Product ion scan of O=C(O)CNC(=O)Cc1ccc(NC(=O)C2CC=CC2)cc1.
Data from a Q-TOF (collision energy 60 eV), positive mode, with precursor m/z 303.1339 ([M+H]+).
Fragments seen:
      m/z       int     label
=============================
   65.039         6     C5H5+
   77.038        13     C6H5+
  106.065       100    C7H8N+
  132.045         6   C8H6NO+
  143.073         3   C10H9N+
CCS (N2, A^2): 180.3
